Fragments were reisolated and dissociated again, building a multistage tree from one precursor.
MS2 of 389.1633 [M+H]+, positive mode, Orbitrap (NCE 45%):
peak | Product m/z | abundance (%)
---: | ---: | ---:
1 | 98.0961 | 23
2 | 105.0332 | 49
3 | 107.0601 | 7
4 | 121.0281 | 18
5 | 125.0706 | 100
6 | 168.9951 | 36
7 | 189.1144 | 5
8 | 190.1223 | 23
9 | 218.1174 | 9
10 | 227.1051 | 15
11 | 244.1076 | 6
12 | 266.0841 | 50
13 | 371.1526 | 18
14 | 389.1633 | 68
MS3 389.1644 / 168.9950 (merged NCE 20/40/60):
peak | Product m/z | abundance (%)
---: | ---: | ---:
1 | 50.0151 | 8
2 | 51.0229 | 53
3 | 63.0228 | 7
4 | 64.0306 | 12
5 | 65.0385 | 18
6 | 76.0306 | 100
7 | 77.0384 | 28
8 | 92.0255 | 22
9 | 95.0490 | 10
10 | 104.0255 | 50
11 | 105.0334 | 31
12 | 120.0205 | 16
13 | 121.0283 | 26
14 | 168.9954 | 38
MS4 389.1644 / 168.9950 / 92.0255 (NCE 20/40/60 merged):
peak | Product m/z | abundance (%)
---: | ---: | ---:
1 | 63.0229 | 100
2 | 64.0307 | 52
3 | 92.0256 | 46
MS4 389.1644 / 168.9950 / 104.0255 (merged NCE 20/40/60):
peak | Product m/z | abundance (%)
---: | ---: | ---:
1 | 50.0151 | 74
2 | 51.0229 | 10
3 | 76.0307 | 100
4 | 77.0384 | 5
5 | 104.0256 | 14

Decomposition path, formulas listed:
C19H25N4O3S+, minus C12H20N4 gives C7H5O3S+, minus HO2S gives C7H4O+
FORMULA	C19H24N4O3S
SMILES	Cc1cc(C)nc(NC(=O)c2cccc(S(=O)(=O)N3CCCCCC3)c2)n1
